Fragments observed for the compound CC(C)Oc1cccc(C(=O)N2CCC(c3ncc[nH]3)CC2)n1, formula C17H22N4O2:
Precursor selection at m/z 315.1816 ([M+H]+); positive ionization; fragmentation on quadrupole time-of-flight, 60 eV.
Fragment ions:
strong (>30%): 94.029 135.092 152.119
medium (5-30%): 82.066 107.061 119.061 120.069 150.103
weak (<5%): 69.046 81.046 106.053 122.024
Ion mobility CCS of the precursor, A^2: 172.8
